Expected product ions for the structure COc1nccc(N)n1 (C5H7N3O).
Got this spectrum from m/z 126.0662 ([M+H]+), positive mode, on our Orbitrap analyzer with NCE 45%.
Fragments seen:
+++ [>30%] | 94.0398 [C4H4N3+],95.0238 [C4H3N2O+],109.0395 [C5H5N2O+],126.0661 [C5H8N3O+]
++ [5-30%] | 42.0338,56.0494,58.0286,66.0336,67.0289 [C3H3N2+],69.0445 [C3H5N2+],82.0286,83.0602 [C4H7N2+]
